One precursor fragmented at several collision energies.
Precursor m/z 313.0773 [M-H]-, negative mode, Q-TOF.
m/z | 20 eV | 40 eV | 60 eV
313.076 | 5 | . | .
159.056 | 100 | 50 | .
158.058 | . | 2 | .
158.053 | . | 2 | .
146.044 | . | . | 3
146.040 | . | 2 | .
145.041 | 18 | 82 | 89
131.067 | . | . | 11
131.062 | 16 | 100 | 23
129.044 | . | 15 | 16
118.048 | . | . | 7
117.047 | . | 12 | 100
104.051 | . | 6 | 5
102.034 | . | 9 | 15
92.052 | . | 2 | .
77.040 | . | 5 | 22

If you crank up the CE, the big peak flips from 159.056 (C9H7N2O-) to 117.047 (C7H5N2-).
Question: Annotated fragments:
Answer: 159.056 C9H7N2O-; 145.041 C8H5N2O-; 131.062 C8H7N2-; 117.047 C7H5N2-
Question: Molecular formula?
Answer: C15H14N4O2S
Question: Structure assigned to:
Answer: N-[(4-methyl-1,3-thiazol-2-yl)methyl]-2-(2-oxo-1,2-dihydroquinoxalin-1-yl)acetamide
Question: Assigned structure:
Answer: Cc1csc(CNC(=O)Cn2c(=O)cnc3ccccc32)n1
